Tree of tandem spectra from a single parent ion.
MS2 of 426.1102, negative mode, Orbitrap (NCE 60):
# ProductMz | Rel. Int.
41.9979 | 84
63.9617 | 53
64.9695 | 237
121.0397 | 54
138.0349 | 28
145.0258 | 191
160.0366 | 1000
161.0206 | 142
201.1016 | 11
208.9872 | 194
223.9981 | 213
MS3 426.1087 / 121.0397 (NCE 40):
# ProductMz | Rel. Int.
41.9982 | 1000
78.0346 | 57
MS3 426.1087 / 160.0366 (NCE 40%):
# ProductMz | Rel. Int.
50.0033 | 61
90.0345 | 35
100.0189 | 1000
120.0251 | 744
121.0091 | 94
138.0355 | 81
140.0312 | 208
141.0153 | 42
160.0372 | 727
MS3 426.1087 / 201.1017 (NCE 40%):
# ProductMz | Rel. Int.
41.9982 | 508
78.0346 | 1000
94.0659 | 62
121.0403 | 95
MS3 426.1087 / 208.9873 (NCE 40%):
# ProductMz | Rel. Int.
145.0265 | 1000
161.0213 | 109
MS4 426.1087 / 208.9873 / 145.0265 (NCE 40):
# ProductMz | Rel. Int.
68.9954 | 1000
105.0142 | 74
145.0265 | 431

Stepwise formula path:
C19H19F3N3O3S-, minus C13H14F3NO2S gives C6H5N2O-
Adduct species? [M-H]-
Candidate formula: C19H20F3N3O3S
Enter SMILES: O=C(c1ccncc1)N1CCC(CNS(=O)(=O)c2ccc(C(F)(F)F)cc2)CC1
